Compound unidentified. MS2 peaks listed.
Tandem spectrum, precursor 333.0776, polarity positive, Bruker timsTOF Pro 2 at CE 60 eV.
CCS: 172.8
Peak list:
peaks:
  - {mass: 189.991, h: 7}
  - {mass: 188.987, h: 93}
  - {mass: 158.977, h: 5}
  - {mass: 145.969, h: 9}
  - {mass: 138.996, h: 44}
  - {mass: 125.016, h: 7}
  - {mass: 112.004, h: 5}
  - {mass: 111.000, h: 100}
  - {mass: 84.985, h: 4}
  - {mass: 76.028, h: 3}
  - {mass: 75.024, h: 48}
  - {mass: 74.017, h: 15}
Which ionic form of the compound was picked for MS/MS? [M+H]+. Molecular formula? C14H18Cl2N2O3. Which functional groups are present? amide, methoxy, tertiary amine, benzene ring, morpholine, aryl chloride. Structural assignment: COc1cc(Cl)c(CN2CCOC(C)C2C(N)=O)cc1Cl. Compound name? (2R,3S)-4-[(2,5-dichloro-4-methoxyphenyl)methyl]-2-methylmorpholine-3-carboxamide.
